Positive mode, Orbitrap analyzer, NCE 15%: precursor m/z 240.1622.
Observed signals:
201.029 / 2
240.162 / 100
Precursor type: [M]+
What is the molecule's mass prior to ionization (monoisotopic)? 240.1626
Assigned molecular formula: C16H20N2
Sum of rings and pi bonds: 8
